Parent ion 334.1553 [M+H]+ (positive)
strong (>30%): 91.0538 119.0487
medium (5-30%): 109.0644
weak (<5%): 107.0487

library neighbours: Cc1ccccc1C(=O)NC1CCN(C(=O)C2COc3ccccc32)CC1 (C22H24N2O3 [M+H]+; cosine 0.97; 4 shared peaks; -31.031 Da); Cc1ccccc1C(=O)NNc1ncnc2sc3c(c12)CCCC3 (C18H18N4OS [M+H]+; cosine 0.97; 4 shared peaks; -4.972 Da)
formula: C20H19N3O2
fragments: 119.0487 C8H7O+, 91.0538 C7H7+
smiles: Cc1ccccc1C(=O)Nc1ccccc1Cc1nc(C2CC2)no1
instrument: Orbitrap ID-X
collision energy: NCE 60%
